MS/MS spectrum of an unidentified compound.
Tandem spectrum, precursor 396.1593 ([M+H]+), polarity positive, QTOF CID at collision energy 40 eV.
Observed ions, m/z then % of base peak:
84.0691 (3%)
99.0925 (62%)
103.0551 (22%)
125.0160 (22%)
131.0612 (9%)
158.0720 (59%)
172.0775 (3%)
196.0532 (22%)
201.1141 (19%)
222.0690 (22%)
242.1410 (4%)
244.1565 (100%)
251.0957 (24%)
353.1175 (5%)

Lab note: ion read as [M+H]+, so M = 396.1593 - 1.0073 = 395.1520 Da.
Formula: C21H22ClN5O, +1.9 ppm, RDBE 13 (one of 116 candidates at 10 ppm).
Fragment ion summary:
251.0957 C13H16ClN2O+, loss of C8H7N3
244.1565 C13H18N5+, loss of C8H5ClO
222.0690 C12H13ClNO+, loss of C9H10N4
196.0532 C10H11ClNO+, loss of C11H12N4
158.0720 C9H8N3+, loss of C12H15ClN2O
103.0551 C8H7+, loss of C13H16ClN5O
99.0925 C5H11N2+, loss of C16H12ClN3O
Answer: C21H22ClN5O, O=C(Cc1ccc(Cl)cc1)N1CCN(Cc2ncn(-c3ccccc3)n2)CC1
